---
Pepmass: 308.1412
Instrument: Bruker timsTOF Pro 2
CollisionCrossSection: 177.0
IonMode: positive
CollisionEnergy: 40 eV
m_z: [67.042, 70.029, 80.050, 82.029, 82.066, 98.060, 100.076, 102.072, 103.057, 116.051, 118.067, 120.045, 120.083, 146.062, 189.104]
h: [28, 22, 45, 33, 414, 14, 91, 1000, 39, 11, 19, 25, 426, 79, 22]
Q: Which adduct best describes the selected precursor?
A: [M+H]+
Q: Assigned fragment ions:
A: 120.083 C5H11FNO+, 102.072 C5H9FN+, 82.066 C5H8N+
Q: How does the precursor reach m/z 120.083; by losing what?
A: C10H8N2O2
Q: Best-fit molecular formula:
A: C15H18FN3O3
Q: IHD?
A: 8
Q: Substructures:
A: alcohol; nitrile; urea; benzene ring; pyrrolidine
Q: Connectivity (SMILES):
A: N#Cc1ccc(OCCNC(=O)N2CC(F)CC2CO)cc1
